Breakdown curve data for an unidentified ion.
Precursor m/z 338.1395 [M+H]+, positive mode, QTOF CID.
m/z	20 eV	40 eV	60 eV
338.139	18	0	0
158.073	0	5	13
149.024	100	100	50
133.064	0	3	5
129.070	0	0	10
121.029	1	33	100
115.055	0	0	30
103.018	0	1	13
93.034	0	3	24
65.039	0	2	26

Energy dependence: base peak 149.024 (C8H5O3+) at low CE -> 121.029 (C7H5O2+) at high CE.
Fragments	158.073 C11H10O+; 149.024 C8H5O3+; 129.070 C10H9+; 121.029 C7H5O2+; 115.055 C9H7+; 103.018 C7H3O+; 93.034 C6H5O+; 65.039 C5H5+
Formula	C20H19NO4
Smiles	COc1ccc2c(c1)C1(CC1)CN(C(=O)c1ccc(C(=O)O)cc1)C2
